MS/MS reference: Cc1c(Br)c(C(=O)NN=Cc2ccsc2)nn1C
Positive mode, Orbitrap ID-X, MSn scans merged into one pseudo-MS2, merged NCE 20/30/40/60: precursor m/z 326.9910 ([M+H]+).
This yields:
326.991 141 C11H12BrN4OS+
200.966 999 C6H6BrN2O+
131.944 126
104.933 46
94.052 50 C5H6N2+
93.045 72 C5H5N2+
56.049 522
